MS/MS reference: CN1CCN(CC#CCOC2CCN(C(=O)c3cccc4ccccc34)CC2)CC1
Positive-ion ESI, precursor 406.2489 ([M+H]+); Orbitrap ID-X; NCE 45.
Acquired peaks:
58.065:3[C3H8N+] 70.065:9[C4H8N+] 91.054:17[C7H7+] 98.084:2[C5H10N2+] 113.107:14[C6H13N2+] 155.049:100[C11H7O+] 406.249:13[C25H32N3O2+]
